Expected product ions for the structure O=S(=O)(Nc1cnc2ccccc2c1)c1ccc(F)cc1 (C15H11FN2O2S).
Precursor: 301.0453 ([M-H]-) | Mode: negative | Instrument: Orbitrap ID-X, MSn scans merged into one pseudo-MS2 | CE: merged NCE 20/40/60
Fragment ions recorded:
strong (>30%): 143.0615 301.0451 116.0506 235.0676
medium (5-30%): 141.0459 215.0614
weak (<5%): 95.0302 65.0144 142.0533 134.0410 158.9919
